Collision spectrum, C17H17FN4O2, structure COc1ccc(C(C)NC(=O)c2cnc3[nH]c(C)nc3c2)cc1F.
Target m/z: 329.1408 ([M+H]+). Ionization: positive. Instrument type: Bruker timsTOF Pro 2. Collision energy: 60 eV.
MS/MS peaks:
| m/z | rel. int. | ion |
|---|---|---|
| 132.056 | 100 | C7H6N3+ |
| 134.072 | 61 | C7H8N3+ |
| 93.045 | 29 |  |
| 177.078 | 28 | C8H9N4O+ |
| 150.066 | 10 |  |
| 138.048 | 8 |  |
| 91.029 | 6 |  |
| 103.054 | 5 | C8H7+ |
| 159.067 | 5 |  |
| 109.044 | 4 | C7H6F+ |
| 160.051 | 4 |  |
| 81.045 | 4 |  |
| 108.055 | 4 |  |
| 153.072 | 4 | C9H10FO+ |
| 77.038 | 3 | C6H5+ |
| 105.045 | 2 |  |
| 66.034 | 2 |  |
Collision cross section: 187.7
